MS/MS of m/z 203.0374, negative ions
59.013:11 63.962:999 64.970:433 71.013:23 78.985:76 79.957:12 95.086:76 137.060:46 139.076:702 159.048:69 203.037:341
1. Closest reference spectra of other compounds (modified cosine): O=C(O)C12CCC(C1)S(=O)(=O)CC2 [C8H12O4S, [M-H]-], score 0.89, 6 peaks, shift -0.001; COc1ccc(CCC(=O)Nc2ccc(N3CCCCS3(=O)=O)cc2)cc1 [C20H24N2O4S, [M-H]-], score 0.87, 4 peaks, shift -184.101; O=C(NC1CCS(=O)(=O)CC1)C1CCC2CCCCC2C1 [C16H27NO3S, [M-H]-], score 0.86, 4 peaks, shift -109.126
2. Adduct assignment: [M-H]-
3. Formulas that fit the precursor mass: C9H5FN4O (-0.3 ppm), C5H10F2O6 (+0.6 ppm), C9H13FS2 (+2.0 ppm), C11H9ClN2 (-3.7 ppm), C8H12O4S (-4.7 ppm)
4. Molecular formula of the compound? C8H12O4S
5. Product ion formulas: 139.076 C8H11O2-, 64.970 HO2S-, 63.962 O2S-
6. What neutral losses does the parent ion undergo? O2S (sulfur dioxide) to 139.076
7. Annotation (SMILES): O=C(O)C1CC12CCS(=O)(=O)CC2
8. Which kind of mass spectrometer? Orbitrap ID-X
9. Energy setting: 30% (normalized)
